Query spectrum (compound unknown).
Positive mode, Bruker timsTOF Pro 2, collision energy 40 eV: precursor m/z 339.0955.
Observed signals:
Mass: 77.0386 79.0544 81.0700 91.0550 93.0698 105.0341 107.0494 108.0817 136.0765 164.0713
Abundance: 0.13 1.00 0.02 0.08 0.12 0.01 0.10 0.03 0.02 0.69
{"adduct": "[M+H]+", "fragments": "107.0494 C7H7O+; 93.0698 C7H9+; 79.0544 C6H7+; 77.0386 C6H5+", "formula": "C16H13F3N2O3", "smiles": "O=C(CN1C(=O)C2CC=CCC2C1=O)Nc1ccc(F)c(F)c1F"}
